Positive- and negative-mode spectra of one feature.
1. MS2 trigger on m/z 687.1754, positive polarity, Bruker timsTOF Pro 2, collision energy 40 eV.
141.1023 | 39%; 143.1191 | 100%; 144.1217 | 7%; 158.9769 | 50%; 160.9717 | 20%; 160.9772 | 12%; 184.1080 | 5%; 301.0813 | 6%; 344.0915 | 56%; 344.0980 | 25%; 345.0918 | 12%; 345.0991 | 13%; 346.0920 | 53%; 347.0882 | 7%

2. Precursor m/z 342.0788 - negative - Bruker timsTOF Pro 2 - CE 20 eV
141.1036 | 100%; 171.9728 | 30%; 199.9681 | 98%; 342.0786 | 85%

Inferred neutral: 343.0841 from 687.1754 as [2M+H]+; 343.0861 from 342.0788 as [M-H]-
Deduce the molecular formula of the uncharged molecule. C15H19Cl2N3O2. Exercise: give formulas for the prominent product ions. from the [2M+H]+ precursor, 184.1080 C8H14N3O2+; 158.9769 C7H5Cl2+; 143.1191 C7H15N2O+; 141.1023 C7H13N2O+. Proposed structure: CC(C)N1CCN(C(=O)NCc2ccc(Cl)c(Cl)c2)CC1=O.
